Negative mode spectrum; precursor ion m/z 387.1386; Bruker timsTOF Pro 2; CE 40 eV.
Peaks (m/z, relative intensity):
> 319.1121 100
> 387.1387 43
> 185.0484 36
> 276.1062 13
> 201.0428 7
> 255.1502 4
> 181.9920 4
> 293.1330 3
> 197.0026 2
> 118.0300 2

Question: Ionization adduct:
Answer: [M-H]-
Question: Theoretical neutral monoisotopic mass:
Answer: 388.1457
Question: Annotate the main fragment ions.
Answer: 319.1121 C16H19N2O3S-; 276.1062 C15H18NO2S-; 185.0484 C11H7NO2-
Question: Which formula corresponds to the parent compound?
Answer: C20H24N2O4S
Question: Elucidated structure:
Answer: CC(NS(=O)(=O)c1ccc(NC(=O)c2ccco2)cc1)C1CC2CCC1C2
Question: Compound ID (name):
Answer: N-{4-[(1-{bicyclo[2.2.1]heptan-2-yl}ethyl)sulfamoyl]phenyl}furan-2-carboxamide
